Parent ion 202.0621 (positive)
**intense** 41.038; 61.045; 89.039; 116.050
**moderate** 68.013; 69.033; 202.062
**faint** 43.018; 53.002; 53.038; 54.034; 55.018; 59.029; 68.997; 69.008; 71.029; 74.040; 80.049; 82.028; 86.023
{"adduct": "[M+H]+", "candidate_formulas": "C7H8FN3O3 (-0.7 ppm), C8H12NO3P (-3.3 ppm), C9H12ClNO2 (-4.1 ppm), C10H7N3O2 (+5.0 ppm); 6 CHNOPSFCl formulas within 5 ppm", "formula": "C7H8FN3O3", "smiles": "O=C(O)c1cn(C2COCC2F)nn1", "instrument": "Orbitrap ID-X", "collision_energy": "NCE 45%"}
